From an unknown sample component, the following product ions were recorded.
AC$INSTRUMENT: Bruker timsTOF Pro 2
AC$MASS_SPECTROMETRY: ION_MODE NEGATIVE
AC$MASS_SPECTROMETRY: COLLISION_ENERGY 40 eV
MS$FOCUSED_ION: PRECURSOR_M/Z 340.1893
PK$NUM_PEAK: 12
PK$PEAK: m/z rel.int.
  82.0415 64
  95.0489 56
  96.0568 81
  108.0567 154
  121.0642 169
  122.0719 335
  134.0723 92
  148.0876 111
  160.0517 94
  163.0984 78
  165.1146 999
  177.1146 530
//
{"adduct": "[M-H]-", "formula": "C17H23N7O", "smiles": "Cc1nc(C2CCCCN2Cc2cc(-c3cnn(C)c3C)no2)n[nH]1"}
